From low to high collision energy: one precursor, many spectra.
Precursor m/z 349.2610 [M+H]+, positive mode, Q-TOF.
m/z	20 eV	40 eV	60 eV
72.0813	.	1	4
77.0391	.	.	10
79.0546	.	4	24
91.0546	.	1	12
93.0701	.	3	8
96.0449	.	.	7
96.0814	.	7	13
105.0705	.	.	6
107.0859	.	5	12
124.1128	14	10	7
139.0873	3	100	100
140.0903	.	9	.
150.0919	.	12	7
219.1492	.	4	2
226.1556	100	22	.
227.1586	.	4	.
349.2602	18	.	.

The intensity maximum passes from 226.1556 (C11H20N3O2+) at low energy to 139.0873 (C7H11N2O+) at high energy.
1. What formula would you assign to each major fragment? 226.1556 C11H20N3O2+; 150.0919 C9H12NO+; 139.0873 C7H11N2O+; 124.1128 C8H14N+; 107.0859 C8H11+; 96.0814 C6H10N+; 91.0546 C7H7+; 79.0546 C6H7+
2. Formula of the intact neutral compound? C19H32N4O2
3. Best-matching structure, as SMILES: CCCNC(=O)CN1CCC(NC(=O)N2CC3CC=CCC3C2)CC1
